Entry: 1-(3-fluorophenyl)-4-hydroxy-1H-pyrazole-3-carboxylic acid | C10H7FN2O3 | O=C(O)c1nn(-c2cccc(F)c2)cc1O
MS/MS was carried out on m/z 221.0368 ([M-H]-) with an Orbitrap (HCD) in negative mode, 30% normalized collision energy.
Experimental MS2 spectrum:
INTENSE: 95.030,110.041,150.036
FAINT: 93.034,102.035,122.041,177.047,221.037
